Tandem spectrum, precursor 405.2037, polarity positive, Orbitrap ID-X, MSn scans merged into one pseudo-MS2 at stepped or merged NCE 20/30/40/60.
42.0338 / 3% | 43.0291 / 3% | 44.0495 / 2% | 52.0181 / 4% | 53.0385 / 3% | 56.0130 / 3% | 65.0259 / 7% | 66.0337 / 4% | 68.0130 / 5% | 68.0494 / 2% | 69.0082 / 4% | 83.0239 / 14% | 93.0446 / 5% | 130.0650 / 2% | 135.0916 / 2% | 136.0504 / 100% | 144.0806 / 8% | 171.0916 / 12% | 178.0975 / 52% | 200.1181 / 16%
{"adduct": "[M+H]+", "neutral_mass": "404.1961", "formula": "C22H24N6O2", "fragments": "200.1181 C12H14N3+; 178.0975 C9H12N3O+; 171.0916 C11H11N2+; 136.0504 C6H6N3O+; 93.0446 C5H5N2+; 83.0239 C3H3N2O+; 68.0130 C3H2NO+; 65.0259 C4H3N+", "smiles": "Cn1nc2c(c1NC(=O)C(=O)N1CCc3c(cnn3-c3ccccc3)C1)CCCC2"}
